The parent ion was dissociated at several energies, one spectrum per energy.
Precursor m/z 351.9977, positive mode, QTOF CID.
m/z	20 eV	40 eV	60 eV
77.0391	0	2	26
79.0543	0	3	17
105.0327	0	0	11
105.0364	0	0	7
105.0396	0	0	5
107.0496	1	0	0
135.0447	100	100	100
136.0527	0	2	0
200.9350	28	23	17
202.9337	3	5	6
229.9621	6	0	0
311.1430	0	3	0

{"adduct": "[M+H]+", "fragments": "200.9350 C7H3BrFO+, 105.0327 C7H5O+, 79.0543 C6H7+, 77.0391 C6H5+", "formula": "C15H11BrFNO3", "smiles": "O=C(NCc1ccc2c(c1)OCO2)c1ccc(Br)cc1F"}
